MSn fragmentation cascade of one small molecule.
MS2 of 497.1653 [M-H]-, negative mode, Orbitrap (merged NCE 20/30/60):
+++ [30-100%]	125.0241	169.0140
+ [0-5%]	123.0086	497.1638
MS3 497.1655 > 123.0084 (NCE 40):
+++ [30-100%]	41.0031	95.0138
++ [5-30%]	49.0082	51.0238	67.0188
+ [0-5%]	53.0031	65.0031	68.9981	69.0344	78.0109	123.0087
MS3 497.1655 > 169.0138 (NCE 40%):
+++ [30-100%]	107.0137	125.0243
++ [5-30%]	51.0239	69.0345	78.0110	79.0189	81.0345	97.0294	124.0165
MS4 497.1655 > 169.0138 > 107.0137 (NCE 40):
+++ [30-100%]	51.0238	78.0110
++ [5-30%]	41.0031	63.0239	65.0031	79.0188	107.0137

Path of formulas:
C23H29O12- -(C17H26O9)-> C6H3O3-
C23H29O12- -(C16H24O7)-> C7H5O5- -(CH2O3)-> C6H3O2-
FORMULA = C23H30O12
SMILES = CC(C)(O)C1CC=C(C(=O)OCC2OC(Oc3c(O)cc(C(=O)O)cc3O)C(O)C(O)C2O)CC1
